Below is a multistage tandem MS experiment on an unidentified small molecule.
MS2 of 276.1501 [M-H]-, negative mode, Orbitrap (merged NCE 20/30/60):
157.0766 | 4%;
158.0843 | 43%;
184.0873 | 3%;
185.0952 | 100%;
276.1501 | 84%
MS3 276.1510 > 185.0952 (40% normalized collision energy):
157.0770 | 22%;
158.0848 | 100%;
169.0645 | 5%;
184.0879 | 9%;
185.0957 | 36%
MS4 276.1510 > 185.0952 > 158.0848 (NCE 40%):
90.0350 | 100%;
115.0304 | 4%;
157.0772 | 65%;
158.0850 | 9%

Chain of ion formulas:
C18H18N3- -(C7H7)-> C11H11N3- -(CHN)-> C10H10N2-
- Predicted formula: C18H19N3
- Canonical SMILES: Cc1nc(-c2cccc(NCc3ccccc3)c2)[nH]c1C
